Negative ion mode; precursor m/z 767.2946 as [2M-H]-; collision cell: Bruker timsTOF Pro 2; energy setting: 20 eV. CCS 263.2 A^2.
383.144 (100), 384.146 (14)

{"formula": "C21H24N2O3S", "fragments": "383.144 C21H23N2O3S-"}
